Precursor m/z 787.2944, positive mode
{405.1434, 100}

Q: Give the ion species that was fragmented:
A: [2M+Na]+
Q: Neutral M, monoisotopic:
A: 382.1529
Q: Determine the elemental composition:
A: C21H22N2O5
Q: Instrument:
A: Bruker timsTOF Pro 2
Q: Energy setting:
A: 20/40/60 eV combined
Q: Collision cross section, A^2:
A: 257.6
